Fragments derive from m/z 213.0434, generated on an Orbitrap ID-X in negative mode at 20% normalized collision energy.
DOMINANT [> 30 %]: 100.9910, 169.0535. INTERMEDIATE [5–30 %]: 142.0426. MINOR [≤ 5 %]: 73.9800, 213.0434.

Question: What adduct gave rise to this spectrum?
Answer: [M-H]-
Question: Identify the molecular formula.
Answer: C9H11ClN2O2
Question: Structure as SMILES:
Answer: c1(Cl)cnn(C2CCCC2)c1C(=O)O
